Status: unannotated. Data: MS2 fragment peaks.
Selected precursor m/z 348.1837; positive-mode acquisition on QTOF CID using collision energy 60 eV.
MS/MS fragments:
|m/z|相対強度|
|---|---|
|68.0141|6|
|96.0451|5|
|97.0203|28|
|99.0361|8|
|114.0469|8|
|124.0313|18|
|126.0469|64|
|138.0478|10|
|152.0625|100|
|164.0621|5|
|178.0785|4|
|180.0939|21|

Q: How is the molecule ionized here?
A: [M+H]+
Q: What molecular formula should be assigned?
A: C17H22FN5O2
Q: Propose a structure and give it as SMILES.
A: CCc1noc(C)c1C(=O)N(C)C1CCCN(c2ncc(F)cn2)C1
